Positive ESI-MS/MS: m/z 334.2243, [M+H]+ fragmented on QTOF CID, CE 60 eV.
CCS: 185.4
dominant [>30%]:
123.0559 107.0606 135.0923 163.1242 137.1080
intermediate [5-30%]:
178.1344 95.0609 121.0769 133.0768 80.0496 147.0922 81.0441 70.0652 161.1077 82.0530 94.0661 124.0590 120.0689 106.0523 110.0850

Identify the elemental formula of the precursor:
C17H28N5O2+
Formula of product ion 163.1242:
C10H15N2+
Molecular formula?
C17H27N5O2
What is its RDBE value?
7
What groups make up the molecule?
amide, tertiary amine, piperidine, pyrazole
Translate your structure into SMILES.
Cn1nccc1C1CCN(CC(=O)N2CCCC(C(N)=O)C2)CC1
Identify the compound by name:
1-{2-[4-(1-methyl-1H-pyrazol-5-yl)piperidin-1-yl]acetyl}piperidine-3-carboxamide
